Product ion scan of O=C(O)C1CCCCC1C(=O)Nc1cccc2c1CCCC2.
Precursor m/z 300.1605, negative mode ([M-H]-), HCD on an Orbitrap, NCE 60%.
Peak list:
256.1703 [36] 254.1547 [40] 238.1600 [18] 236.1436 [9] 153.0552 [33] 146.0969 [100] 111.0247 [6] 109.0653 [67]
